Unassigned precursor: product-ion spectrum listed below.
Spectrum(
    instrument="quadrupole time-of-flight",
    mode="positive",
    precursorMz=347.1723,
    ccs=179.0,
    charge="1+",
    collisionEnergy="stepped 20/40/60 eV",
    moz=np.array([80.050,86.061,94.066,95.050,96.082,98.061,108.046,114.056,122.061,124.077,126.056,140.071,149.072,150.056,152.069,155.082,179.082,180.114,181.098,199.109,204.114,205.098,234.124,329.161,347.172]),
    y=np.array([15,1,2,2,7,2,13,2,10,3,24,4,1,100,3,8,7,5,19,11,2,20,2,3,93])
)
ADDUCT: [M+H]+
FORMULA: C17H22N4O4
SMILES: CNC(=O)C1CC(=O)N(C2CN(C(=O)c3nc(C4CC4)oc3C)C2)C1
